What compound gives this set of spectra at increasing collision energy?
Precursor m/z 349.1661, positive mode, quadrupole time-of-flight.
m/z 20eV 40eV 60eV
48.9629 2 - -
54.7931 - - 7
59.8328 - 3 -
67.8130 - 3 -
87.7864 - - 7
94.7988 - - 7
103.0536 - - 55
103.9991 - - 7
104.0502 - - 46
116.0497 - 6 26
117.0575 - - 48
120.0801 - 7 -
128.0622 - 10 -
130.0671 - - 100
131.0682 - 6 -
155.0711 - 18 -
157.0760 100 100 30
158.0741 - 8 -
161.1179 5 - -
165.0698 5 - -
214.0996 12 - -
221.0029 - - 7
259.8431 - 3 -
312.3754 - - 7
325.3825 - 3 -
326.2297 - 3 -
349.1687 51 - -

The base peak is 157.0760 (C10H9N2+) when the collision energy is low and 130.0671 (C9H8N+) when it is high.
Adduct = [M+H]+
Fragments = 214.0996 C12H12N3O+, 157.0760 C10H9N2+, 130.0671 C9H8N+, 117.0575 C8H7N+, 116.0497 C8H6N+, 104.0502 C7H6N+, 103.0536 C8H7+
Formula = C20H20N4O2
Smiles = CNC(=O)C1CN(Cc2ccn(-c3ccccc3)n2)c2ccccc2O1
